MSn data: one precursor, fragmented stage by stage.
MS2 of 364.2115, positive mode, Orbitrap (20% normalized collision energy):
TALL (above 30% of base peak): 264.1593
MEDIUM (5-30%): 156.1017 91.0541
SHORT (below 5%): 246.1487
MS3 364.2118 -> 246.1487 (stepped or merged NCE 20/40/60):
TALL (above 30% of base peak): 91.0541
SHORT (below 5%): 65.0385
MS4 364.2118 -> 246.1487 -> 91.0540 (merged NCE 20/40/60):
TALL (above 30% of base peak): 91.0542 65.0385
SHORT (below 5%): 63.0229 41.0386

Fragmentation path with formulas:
C20H30NO5+ -(C5H10O3)-> C15H20NO2+ -(C8H13NO2)-> C7H7+
Which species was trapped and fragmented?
[M+H]+
What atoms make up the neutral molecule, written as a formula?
C20H29NO5
Propose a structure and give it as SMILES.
CC(C(=O)OCc1ccccc1)C(O)C1CCCN1C(=O)OC(C)(C)C
